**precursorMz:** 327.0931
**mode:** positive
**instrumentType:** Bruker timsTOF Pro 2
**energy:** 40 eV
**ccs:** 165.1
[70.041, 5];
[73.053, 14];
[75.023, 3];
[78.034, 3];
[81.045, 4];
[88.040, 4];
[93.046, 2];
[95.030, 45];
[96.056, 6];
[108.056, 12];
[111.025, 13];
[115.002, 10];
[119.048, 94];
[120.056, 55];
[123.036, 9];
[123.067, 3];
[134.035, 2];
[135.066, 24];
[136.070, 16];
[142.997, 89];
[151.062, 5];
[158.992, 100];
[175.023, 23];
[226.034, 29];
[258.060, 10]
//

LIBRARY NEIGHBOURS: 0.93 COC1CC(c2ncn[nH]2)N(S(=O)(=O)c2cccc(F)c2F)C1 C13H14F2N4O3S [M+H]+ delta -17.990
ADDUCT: [M+H]+
FORMULA: C13H15FN4O3S
FRAGMENTS: 158.992 C6H4FO2S+, 142.997 C6H4FOS+, 120.056 C6H6N3+
SMILES: COC1CC(c2ncn[nH]2)N(S(=O)(=O)c2ccccc2F)C1
